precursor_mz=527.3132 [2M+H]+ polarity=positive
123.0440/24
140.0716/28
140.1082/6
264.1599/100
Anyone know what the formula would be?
C15H21NO3
Compound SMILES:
O=C(CC1CCCCC1)NCc1cc(O)cc(O)c1
Instrument:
Bruker timsTOF Pro 2
Which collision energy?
40 eV
CCS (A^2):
231.2
